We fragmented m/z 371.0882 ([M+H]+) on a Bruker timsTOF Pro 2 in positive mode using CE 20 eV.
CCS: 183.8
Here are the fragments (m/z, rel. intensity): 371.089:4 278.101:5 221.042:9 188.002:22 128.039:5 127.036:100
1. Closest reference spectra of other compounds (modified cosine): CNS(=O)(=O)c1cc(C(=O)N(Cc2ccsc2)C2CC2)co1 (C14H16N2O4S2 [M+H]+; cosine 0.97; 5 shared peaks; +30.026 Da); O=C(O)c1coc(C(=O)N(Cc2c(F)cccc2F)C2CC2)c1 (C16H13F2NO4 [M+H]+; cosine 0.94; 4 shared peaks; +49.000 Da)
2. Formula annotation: C16H16F2N2O4S
3. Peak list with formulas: 188.002 C6H6NO4S+, 127.036 C7H5F2+
4. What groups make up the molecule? amide; sulfonamide; benzene ring; furan; aryl fluoride
5. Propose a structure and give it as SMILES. CNS(=O)(=O)c1cc(C(=O)N(Cc2ccc(F)cc2F)C2CC2)co1
